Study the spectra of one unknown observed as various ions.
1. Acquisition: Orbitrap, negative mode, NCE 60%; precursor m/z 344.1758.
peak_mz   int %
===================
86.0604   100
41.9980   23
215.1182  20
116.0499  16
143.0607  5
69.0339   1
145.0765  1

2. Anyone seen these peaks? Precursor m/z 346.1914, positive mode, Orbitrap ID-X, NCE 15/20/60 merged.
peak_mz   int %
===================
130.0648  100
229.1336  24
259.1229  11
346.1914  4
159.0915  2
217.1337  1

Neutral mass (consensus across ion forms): 345.1831 from 344.1758 as [M-H]-, 345.1841 from 346.1914 as [M+H]+
Question: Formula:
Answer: C22H23N3O
Question: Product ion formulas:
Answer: from the [M-H]- precursor, 215.1182 C13H15N2O-, 143.0607 C9H7N2-, 116.0499 C8H6N-, 86.0604 C4H8NO-, 41.9980 CNO-
Question: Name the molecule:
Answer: N,N-bis(1H-indol-4-ylmethyl)butanamide
Question: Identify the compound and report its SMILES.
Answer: CCCC(=O)N(Cc1cccc2[nH]ccc12)Cc1cccc2[nH]ccc12
